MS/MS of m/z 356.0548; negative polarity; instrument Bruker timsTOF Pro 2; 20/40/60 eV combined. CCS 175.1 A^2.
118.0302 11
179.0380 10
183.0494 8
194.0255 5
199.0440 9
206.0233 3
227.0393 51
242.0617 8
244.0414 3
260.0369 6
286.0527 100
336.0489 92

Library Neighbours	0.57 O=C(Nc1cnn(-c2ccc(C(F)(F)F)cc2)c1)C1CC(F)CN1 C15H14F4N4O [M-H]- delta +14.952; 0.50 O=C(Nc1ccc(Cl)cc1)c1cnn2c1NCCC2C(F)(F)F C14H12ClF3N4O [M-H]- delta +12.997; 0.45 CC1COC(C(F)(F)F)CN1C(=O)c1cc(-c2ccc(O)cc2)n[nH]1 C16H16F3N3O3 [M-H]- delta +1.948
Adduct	[M-H]-
Formula	C16H11F4NO4
Fragments	336.0489 C16H9F3NO4-, 286.0527 C15H9FNO4-, 242.0617 C14H9FNO2-, 227.0393 C13H6FNO2-, 118.0302 C7H4NO-
Groups	ester; amide; methoxy; benzene ring; aryl fluoride
Smiles	COC(=O)c1cc(NC(=O)c2ccccc2OC(F)F)c(F)cc1F
Name	methyl 5-[2-(difluoromethoxy)benzamido]-2,4-difluorobenzoate
